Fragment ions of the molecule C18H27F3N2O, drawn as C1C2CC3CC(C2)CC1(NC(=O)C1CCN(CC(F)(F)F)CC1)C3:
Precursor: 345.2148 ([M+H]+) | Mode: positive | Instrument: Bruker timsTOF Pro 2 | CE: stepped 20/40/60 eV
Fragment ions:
small peaks, ≤ 5 %: 79.0554, 166.0844, 77.0394 | mid-size peaks, 5–30 %: 194.0798, 93.0708, 107.0867 | big peaks, > 30 %: 345.2166, 135.1178
